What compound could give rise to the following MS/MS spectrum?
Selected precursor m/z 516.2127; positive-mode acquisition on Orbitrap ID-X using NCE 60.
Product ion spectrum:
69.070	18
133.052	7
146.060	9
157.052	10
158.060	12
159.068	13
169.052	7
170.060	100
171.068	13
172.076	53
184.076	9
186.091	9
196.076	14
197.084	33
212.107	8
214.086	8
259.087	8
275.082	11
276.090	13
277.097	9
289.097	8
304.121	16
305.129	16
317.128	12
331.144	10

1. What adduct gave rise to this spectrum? [M]+
2. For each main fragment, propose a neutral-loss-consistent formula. 304.121 C19H16N2O2+, 197.084 C13H11NO+, 172.076 C11H10NO+, 170.060 C11H8NO+, 69.070 C5H9+
3. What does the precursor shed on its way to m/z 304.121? C10H14NO4
4. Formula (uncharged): C29H30N3O6+
5. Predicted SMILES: CCN1C(=CC=Cc2oc3ccccc3[n+]2CCCCCC(=O)ON2C(=O)CCC2=O)Oc2ccccc21
6. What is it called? CY2-SE
